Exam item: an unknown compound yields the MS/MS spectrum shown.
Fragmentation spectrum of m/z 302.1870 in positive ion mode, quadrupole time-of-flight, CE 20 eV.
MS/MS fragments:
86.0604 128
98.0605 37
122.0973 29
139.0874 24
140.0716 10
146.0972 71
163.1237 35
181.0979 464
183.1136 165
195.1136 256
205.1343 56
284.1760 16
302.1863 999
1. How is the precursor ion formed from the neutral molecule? [M+H]+
2. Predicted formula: C17H23N3O2
3. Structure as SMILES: CN1CCN(C(=O)CC2CCCC(=O)N2)Cc2ccccc21
4. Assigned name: 6-[2-(1-methyl-2,3,4,5-tetrahydro-1H-1,4-benzodiazepin-4-yl)-2-oxoethyl]piperidin-2-one
